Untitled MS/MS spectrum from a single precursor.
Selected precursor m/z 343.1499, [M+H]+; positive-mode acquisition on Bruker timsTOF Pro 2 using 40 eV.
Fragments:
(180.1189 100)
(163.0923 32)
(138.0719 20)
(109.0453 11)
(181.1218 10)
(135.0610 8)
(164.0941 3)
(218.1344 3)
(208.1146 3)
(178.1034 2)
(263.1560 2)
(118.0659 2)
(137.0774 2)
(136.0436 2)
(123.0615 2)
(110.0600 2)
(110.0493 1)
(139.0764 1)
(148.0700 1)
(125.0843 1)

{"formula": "C16H23FN2O3S", "rdbe": "6", "smiles": "CC1CC(c2ccc(F)cc2)CN1C(=O)C(N)CCS(C)(=O)=O", "name": "2-amino-1-[4-(4-fluorophenyl)-2-methylpyrrolidin-1-yl]-4-methanesulfonylbutan-1-one"}
